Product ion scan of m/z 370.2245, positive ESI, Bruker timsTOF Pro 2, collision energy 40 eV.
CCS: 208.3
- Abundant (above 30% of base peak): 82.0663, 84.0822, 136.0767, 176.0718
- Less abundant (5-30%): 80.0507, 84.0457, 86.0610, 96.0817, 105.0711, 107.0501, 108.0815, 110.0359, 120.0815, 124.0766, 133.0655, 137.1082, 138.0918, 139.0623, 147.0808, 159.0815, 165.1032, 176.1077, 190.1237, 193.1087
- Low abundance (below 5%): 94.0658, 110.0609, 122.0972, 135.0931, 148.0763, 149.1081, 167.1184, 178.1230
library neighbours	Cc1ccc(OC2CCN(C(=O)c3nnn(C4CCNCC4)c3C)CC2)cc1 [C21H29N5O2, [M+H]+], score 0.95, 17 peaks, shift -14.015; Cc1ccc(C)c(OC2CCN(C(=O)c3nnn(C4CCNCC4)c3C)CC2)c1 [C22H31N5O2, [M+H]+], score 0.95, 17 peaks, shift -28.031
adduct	[M+H]+
formula	C20H27N5O2
diagnostic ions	84.0822 = tetrahydropyridinium (piperidine type)
smiles	Cc1c(C(=O)N2CCC(Oc3ccccc3)CC2)nnn1C1CCNCC1
name	4-[5-methyl-4-(4-phenoxypiperidine-1-carbonyl)-1H-1,2,3-triazol-1-yl]piperidine
